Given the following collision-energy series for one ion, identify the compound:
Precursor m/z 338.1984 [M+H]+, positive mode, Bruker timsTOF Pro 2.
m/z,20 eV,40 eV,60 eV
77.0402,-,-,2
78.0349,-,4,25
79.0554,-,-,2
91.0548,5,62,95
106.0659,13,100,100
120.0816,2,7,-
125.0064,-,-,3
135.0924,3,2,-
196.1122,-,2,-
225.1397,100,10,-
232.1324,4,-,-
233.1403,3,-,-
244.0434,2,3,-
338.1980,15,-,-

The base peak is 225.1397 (C15H17N2+) when the collision energy is low and 106.0659 (C7H8N+) when it is high.
1. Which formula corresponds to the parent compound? C19H23N5O
2. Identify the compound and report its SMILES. CC(c1ccccn1)N(Cc1ccccc1)Cc1nc(N(C)C)no1
